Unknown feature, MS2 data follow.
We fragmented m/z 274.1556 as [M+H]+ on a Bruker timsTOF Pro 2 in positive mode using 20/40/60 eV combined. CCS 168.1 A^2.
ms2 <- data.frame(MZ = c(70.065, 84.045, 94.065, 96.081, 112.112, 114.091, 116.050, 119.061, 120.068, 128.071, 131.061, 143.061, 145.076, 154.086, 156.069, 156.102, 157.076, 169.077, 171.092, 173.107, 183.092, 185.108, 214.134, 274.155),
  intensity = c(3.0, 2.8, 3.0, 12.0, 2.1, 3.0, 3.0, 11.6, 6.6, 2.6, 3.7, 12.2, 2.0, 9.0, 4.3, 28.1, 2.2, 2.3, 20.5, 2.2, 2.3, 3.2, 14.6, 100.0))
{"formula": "C15H19N3O2", "smiles": "c1(C2CCN(CCC(=O)O)CC2)c[nH]c2ncccc12"}
